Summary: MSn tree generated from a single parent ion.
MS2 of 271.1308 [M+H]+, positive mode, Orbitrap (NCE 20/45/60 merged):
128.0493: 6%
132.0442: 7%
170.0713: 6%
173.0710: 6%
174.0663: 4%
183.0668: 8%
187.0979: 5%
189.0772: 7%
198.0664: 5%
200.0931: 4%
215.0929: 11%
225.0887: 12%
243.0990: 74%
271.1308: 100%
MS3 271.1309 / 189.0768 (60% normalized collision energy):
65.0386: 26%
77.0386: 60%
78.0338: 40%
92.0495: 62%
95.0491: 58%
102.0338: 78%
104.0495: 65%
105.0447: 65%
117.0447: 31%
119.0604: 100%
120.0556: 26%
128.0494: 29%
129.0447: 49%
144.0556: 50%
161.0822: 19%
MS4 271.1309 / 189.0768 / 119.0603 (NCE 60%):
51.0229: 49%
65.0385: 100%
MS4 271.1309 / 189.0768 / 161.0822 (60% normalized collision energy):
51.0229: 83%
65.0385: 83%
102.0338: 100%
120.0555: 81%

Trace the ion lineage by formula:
C13H15N6O+, minus C4H6N2 gives C9H9N4O+, minus CO gives C8H9N4+
From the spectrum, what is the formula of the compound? C13H14N6O
Report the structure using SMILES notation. Nc1nc(C)c2cc(-c3ccn[nH]3)c(=O)n(CC)c2n1
Name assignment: voxtalisib
